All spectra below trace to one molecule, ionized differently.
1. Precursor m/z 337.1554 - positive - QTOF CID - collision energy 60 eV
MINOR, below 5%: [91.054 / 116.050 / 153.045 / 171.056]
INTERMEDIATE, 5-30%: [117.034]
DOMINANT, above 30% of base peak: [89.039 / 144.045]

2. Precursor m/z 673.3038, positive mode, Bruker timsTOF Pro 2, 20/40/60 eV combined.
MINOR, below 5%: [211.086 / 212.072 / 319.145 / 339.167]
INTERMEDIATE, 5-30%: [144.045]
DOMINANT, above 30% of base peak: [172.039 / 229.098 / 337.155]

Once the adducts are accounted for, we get 336.1481 from 337.1554 as [M+H]+; 336.1483 from 673.3038 as [2M+H]+.
1. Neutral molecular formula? C20H20N2O3
2. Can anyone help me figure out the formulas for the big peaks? from the [M+H]+ precursor, 153.045 C10H5N2+, 144.045 C9H6NO+, 117.034 C8H5O+, 89.039 C7H5+
3. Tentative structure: Cc1cccc(OC(C)CNC(=O)c2cc3ccccc3c(=O)[nH]2)c1
